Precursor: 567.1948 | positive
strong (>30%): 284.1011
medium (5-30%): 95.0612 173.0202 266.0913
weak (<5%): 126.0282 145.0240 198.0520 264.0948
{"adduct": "[2M+H]+", "formula": "C13H12F3N3O", "fragments": "284.1011 C13H13F3N3O+", "name": "N-(3,5-dimethyl-1H-pyrazol-4-yl)-3-(trifluoromethyl)benzamide", "smiles": "Cc1n[nH]c(C)c1NC(=O)c1cccc(C(F)(F)F)c1", "instrument": "Bruker timsTOF Pro 2", "collision_energy": "stepped 20/40/60 eV", "ccs": "241.3"}
